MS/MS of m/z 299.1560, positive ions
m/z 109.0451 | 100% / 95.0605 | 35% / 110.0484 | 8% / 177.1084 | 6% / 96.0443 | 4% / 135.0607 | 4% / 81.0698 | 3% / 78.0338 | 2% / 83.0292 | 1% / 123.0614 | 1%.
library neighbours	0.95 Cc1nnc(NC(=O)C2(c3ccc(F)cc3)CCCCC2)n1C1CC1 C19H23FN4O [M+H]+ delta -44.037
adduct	[M+H]+
formula	C18H19FN2O
precursor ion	C18H20FN2O+
fragments	177.1084 C12H14F+; 109.0451 C7H6F+; 95.0605 C5H7N2+
diagnostic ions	109.0451 = fluorobenzyl
smiles	O=C(Nc1ccncc1)C1(c2ccc(F)cc2)CCCCC1
instrument	Bruker timsTOF Pro 2
collision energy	40 eV
ccs	174.8
